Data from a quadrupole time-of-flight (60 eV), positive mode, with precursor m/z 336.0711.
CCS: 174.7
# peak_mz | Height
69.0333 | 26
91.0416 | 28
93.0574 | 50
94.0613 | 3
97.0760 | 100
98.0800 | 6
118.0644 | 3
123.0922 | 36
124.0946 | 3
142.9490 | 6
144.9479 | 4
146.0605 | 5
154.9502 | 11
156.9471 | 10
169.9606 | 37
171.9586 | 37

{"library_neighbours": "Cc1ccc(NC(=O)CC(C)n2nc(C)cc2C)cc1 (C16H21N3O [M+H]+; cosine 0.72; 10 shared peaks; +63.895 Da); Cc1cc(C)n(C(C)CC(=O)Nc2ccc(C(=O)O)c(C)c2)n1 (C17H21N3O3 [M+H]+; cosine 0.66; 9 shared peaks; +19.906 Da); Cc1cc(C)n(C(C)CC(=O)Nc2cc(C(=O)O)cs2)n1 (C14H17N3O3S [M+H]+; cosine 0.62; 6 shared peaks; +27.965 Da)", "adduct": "[M+H]+", "formula": "C15H18BrN3O", "smiles": "Cc1cc(C)n(C(C)CC(=O)Nc2ccc(Br)cc2)n1"}
